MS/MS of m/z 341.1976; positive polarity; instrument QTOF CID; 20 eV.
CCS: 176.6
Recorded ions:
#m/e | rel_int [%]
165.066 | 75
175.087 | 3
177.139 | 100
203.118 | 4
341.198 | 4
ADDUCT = [M+H]+
CANDIDATE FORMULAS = C10H26FN8O2P (+0.8 ppm), C19H24N4O2 (+1.2 ppm), C13H30Cl2N6 (-1.7 ppm), C12H29FN6S2 (+7.1 ppm), C19H29FO2S (+9.1 ppm); 38 CHNOPSFCl formulas within 10 ppm
FORMULA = C19H24N4O2
FRAGMENTS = 203.118 C12H15N2O+, 177.139 C11H17N2+, 175.087 C10H11N2O+, 165.066 C8H9N2O2+
SMILES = Cc1ccn(C)c(=O)c1NC(=O)N1CCCN(c2ccccc2)CC1
